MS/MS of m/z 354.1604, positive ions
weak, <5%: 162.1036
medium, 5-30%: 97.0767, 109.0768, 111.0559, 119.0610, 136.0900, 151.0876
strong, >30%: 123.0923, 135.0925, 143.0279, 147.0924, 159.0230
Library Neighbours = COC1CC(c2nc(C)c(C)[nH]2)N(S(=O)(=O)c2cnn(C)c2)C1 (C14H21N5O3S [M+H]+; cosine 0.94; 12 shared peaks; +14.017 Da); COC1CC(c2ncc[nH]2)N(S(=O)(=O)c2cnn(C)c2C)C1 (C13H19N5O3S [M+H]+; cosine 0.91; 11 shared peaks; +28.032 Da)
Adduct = [M+H]+
Neutral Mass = 353.1522
Formula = C15H23N5O3S
Rdbe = 7
Smiles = COC1CC(c2nc(C)c(C)[nH]2)N(S(=O)(=O)c2cnn(C)c2C)C1
Instrument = Bruker timsTOF Pro 2
Collision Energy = 40 eV
Ccs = 180.1
